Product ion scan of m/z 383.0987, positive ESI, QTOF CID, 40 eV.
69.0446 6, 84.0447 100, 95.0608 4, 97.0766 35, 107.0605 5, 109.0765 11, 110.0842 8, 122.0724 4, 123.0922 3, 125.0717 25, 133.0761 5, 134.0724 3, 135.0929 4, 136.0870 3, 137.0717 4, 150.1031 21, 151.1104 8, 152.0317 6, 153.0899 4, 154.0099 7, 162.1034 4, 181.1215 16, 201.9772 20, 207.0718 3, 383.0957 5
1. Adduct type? [M+H]+
2. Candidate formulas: C16H16F2N4O3S (+0.8 ppm), C10H24ClN2O9P (+1.6 ppm), C12H15FN10S2 (+2.0 ppm), C22H17F2O2P (-5.2 ppm), C12H20Cl2F4N4O (-9.4 ppm); 174 CHNOPSFCl formulas within 10 ppm
3. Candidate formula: C16H16F2N4O3S
4. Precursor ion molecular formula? C16H17F2N4O3S+
5. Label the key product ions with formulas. 201.9772 C7H2F2NO2S+, 150.1031 C8H12N3+, 133.0761 C8H9N2+, 110.0842 C6H10N2+, 109.0765 C6H9N2+, 97.0766 C5H9N2+, 84.0447 C4H6NO+, 69.0446 C3H5N2+
6. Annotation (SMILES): CCn1cc(C2OCCC2NS(=O)(=O)c2c(F)cc(C#N)cc2F)cn1
